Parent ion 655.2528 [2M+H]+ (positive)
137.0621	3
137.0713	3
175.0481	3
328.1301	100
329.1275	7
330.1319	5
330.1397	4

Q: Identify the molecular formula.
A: C17H17N3O4
Q: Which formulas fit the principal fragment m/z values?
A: 328.1301 C17H18N3O4+
Q: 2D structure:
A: COc1ccc(CNC(=O)c2ccc3c(c2)[nH]c(=O)n3C)cc1O
Q: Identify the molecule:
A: N-[(3-hydroxy-4-methoxyphenyl)methyl]-1-methyl-2-oxo-2,3-dihydro-1H-1,3-benzodiazole-5-carboxamide
Q: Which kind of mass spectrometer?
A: Bruker timsTOF Pro 2
Q: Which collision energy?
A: 20 eV
Q: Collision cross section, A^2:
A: 245.8
